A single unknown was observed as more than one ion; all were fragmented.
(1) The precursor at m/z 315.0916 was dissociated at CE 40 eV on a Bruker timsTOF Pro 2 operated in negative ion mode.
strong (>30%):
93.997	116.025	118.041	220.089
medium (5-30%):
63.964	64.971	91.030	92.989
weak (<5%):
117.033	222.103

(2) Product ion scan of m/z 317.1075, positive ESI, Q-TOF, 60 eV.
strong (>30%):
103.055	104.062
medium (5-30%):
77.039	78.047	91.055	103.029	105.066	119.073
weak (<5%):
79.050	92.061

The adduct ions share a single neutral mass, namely 316.0989 from 315.0916 as [M-H]-, 316.1002 from 317.1075 as [M+H]+.
formula	C15H16N4O2S
fragments	from the [M-H]- precursor, 220.089 C14H10N3-, 118.041 C6H4N3-, 116.025 C6H2N3-, 93.997 CH4NO2S-, 64.971 HO2S-
name	1-(4-{[(5-cyanopyridin-2-yl)amino]methyl}phenyl)-N-methylmethanesulfonamide
smiles	CNS(=O)(=O)Cc1ccc(CNc2ccc(C#N)cn2)cc1
